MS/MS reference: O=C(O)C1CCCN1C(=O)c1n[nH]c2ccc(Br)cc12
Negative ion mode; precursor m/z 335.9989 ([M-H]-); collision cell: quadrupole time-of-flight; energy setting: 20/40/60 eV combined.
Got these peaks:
78.9194 15 Br-
193.9370 4
194.9569 21 C7H4BrN2-
212.0832 5 C12H10N3O-
263.9787 3 C10H7BrN3O-
292.0102 100 C12H11BrN3O-
336.0000 45 C13H11BrN3O3-
Collision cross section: 164.9
